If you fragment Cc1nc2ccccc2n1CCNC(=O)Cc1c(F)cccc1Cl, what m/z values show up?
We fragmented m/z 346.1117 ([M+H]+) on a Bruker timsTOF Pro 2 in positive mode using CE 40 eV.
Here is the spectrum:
strong (>30%): 133.077 [C8H9N2+] 143.006 [C7H5ClF+] 214.044 [C10H10ClFNO+]
